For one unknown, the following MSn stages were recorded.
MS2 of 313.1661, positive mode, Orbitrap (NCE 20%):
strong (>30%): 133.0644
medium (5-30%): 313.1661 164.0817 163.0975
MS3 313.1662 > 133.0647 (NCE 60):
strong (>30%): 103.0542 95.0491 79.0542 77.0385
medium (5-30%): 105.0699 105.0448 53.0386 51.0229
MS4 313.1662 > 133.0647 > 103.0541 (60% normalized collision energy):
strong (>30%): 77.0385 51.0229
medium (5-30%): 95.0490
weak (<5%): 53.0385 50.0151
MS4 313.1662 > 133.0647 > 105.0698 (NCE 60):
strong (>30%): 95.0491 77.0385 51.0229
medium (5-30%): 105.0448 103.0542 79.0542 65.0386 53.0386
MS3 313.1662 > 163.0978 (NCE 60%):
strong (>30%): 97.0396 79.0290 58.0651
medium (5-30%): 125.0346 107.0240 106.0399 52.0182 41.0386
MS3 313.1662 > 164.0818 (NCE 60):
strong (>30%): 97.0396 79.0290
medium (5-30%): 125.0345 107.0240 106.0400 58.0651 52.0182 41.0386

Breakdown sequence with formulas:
C17H21N4O2+ -(C8H12N4O)-> C9H9O+ -(CH2O)-> C8H7+
C17H21N4O2+ -(C8H12N4O)-> C9H9O+ -(CO)-> C8H9+
C17H21N4O2+ -(C9H10O2)-> C8H11N4+
C17H21N4O2+ -(C9H11NO)-> C8H10N3O+
Give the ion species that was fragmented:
[M+H]+
State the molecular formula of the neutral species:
C17H20N4O2
Proposed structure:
Cc1ccc(C(=O)NCCCNC(=O)c2cnccn2)cc1C
